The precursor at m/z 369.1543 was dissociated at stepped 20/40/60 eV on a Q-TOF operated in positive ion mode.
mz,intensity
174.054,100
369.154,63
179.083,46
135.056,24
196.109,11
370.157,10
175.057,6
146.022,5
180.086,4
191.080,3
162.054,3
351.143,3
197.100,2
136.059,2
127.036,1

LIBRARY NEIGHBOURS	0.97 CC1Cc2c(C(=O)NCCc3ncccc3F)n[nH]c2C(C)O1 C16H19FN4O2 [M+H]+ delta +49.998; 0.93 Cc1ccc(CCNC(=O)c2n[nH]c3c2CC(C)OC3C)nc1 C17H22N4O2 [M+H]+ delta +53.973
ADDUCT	[M+H]+
CANDIDATE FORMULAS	C14H21ClN8O2 (-1.6 ppm), C12H25N4O7P (+2.5 ppm), C17H19F3N4O2 (+2.8 ppm), C9H24ClF3N8S (-4.1 ppm); 86 CHNOPSFCl formulas within 10 ppm
FORMULA	C17H19F3N4O2
FRAGMENTS	196.109 C9H14N3O2+; 191.080 C10H11N2O2+; 179.083 C9H11N2O2+; 146.022 C6H3F3N+
SMILES	CC1Cc2c(C(=O)NCCc3ccc(C(F)(F)F)cn3)n[nH]c2C(C)O1
